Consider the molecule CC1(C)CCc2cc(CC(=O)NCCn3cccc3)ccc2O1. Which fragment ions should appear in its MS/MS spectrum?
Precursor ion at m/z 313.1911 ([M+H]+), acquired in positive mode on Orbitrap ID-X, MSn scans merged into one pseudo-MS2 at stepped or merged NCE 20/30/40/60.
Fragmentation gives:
175.1118 100 C12H15O+
91.0542 50 C7H7+
246.1487 45 C15H20NO2+
111.0916 35 C6H11N2+
133.0647 30 C9H9O+
313.1908 23 C19H25N2O2+
119.0491 16 C8H7O+
157.1010 15 C12H13+
44.0495 14 C2H6N+
65.0385 13 C5H5+
94.0650 12 C6H8N+
190.0862 10 C11H12NO2+
68.0493 9 C4H6N+
229.1334 7 C14H17N2O+
79.0541 7 C6H7+
105.0698 7 C8H9+
115.0542 5 C9H7+
77.0385 5 C6H5+
296.1644 4 C19H22NO2+
103.0542 4 C8H7+
